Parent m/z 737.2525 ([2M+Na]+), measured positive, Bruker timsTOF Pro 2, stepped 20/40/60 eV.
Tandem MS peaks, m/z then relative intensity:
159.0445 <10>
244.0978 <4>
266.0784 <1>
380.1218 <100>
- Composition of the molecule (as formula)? C18H19N3O5
- Functional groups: amide; methoxy; benzene ring; morpholine; furan
- Write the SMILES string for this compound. COCc1nc(C2COCCN2C(=O)c2oc3ccccc3c2C)no1
